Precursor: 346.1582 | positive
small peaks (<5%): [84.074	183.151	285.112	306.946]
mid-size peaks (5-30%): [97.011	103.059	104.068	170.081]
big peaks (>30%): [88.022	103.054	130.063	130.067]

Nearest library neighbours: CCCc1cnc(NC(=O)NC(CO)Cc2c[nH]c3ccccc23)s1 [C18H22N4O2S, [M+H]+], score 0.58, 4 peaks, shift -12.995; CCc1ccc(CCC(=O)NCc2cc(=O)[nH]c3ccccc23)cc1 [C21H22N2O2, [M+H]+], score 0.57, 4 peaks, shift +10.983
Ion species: [M+H]+
Possible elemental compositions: C18H23N3O2S (-0.5 ppm), C12H25F2N3O4S (-7.1 ppm), C14H24F4NO2P (+8.2 ppm); 58 CHNOPSFCl formulas within 10 ppm
Best-fit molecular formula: C18H23N3O2S
Peak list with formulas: 130.067 C9H8N+; 88.022 C3H6NS+
Hallmark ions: 130.067 = indolylmethyl (quinolinium)
Enter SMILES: CCC(C)NC(=O)C1CSCN1C(=O)Cc1c[nH]c2ccccc12
What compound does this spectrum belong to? N-(butan-2-yl)-3-[2-(1H-indol-3-yl)acetyl]-1,3-thiazolidine-4-carboxamide
MS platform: Bruker timsTOF Pro 2
Which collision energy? 60 eV
Collision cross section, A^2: 181.1
